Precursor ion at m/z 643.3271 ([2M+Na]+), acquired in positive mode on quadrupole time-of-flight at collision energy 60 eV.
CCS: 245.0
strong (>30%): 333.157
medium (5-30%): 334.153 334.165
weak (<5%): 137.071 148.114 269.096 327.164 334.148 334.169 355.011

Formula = C19H22N2O2
Smiles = O=C(NCC1CCOC1c1ccccc1)c1cccn1C1CC1
Name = 1-cyclopropyl-N-{[(2R,3S)-2-phenyloxolan-3-yl]methyl}-1H-pyrrole-2-carboxamide
